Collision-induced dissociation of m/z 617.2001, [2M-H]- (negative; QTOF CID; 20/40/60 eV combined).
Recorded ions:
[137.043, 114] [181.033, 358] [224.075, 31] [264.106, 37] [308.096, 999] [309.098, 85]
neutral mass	309.1035
formula	C15H19NO4S
precursor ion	C30H37N2O8S2-
rdbe	7
smiles	O=C(O)CC1CN(C(=O)c2csc3c2CCCC3)CCO1
